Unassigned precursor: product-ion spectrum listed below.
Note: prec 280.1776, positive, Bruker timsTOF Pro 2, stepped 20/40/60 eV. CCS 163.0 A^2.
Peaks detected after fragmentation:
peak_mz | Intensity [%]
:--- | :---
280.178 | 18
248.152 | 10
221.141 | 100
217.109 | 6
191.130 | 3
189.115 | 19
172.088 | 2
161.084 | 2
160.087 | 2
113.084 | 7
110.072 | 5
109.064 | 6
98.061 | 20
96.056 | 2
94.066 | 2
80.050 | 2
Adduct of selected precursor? [M+H]+. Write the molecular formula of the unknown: C13H21N5O2. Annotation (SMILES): CNC(=O)C1(COC)CCCN1Cc1nccc(N)n1.
